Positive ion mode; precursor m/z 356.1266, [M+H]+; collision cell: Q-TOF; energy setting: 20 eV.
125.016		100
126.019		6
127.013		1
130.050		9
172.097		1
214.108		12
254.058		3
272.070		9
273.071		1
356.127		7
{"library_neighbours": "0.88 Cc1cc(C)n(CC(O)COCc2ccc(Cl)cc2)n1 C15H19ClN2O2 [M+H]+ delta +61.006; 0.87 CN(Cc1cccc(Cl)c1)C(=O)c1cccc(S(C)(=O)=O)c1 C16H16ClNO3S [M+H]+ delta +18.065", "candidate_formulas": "C17H22ClNO5 (+1.9 ppm), C15H19ClFN5O2 (-5.1 ppm), C8H21ClF3N7OS (+6.8 ppm); 79 CHNOPSFCl formulas within 10 ppm", "formula": "C17H22ClNO5", "fragments": "272.070 C12H15ClNO4+, 214.108 C10H16NO4+, 130.050 C5H8NO3+, 125.016 C7H6Cl+", "smiles": "O=C(O)CCN(C(=O)COCc1ccccc1Cl)C1CCOCC1"}
